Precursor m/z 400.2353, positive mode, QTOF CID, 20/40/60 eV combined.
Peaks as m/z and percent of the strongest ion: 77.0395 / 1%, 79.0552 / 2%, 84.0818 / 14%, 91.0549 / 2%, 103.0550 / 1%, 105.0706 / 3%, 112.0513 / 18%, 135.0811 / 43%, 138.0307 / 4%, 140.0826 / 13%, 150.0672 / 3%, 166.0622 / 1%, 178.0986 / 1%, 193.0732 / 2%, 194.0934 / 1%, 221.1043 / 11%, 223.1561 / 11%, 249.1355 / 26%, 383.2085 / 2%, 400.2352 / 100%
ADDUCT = [M+H]+
NEUTRAL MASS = 399.2270
PRECURSOR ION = C21H30N5O3+
FRAGMENTS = 249.1355 C12H17N4O2+; 135.0811 C9H11O+; 112.0513 C4H6N3O+
DIAGNOSTIC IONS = 91.0549 = benzyl/tropylium, 84.0818 = tetrahydropyridinium (piperidine type)
FORMULA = C21H29N5O3
RDBE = 10
GROUPS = methoxy; aniline nitrogen; urea; benzene ring; piperidine; pyrimidine
SMILES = c1(CNC(=O)N2CCC(Nc3cc(OCC)ncn3)CC2)cc(C)cc(OC)c1
